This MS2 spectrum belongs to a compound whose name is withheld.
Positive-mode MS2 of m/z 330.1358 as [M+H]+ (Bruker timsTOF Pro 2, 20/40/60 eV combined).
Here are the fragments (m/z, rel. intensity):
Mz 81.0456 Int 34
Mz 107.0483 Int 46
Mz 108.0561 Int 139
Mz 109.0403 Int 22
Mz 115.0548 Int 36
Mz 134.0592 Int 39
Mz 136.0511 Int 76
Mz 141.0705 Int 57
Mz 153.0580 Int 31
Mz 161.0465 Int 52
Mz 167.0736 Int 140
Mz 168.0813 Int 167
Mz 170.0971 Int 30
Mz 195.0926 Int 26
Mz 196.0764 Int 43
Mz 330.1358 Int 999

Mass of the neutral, [M+H]+ basis: 330.1358 - 1.0073 = 329.1285 Da
Searched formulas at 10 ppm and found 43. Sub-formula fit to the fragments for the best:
C16H16FN5O2 -0.8 ppm, 96%
C17H20N3O2P -2.4 ppm, 90%
C19H15N5O +2.6 ppm, 96%
C18H20ClN3O -2.9 ppm, 87%
C16H19N5OS -7.6 ppm, 96%
Rather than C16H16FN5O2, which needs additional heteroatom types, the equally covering C19H15N5O is selected (+2.6 ppm, RDBE 15).
Key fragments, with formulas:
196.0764 C13H10NO+, loss of C6H6N4
170.0971 C12H12N+, loss of C7H4N4O
168.0813 C12H10N+, loss of C7H6N4O
167.0736 C12H9N+, loss of C7H7N4O
161.0465 C7H5N4O+, loss of C12H11N
153.0580 C11H7N+, loss of C8H9N4O
For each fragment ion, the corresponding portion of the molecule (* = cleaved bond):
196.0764 *C(=O)c1cncc(-c2cccc(C)c2)c1
170.0971 *c1cncc(-c2cccc(C)c2)c1
168.0813 *c1cncc(-c2cccc(C)c2)c1
167.0736 *c1cncc(-c2cccc(C)c2)c1
Hence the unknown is Cc1cccc(-c2cncc(C(=O)Nc3ccc4nncn4c3)c2)c1, corresponding to C19H15N5O.
